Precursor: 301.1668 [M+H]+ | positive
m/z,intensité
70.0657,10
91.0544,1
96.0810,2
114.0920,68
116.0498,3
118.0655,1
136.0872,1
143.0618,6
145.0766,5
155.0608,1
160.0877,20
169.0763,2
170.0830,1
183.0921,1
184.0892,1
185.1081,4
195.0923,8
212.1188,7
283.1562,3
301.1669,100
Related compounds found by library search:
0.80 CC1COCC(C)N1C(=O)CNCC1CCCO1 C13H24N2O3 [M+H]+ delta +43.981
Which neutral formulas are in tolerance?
C13H21FN4O3 (-0.8 ppm), C16H20N4O2 (+3.0 ppm), C13H24ClF3N2 (+5.0 ppm), C12H26ClFN2O3 (-6.9 ppm), C13H24N4O2S (-8.2 ppm); 25 CHNOPSFCl formulas within 10 ppm
Molecular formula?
C16H20N4O2
Which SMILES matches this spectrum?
n1cnc(NC2CCCN(CCO)C2=O)c2cccc(C)c12
Instrument:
Bruker timsTOF Pro 2
CE:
stepped 20/40/60 eV
CCS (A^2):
173.1
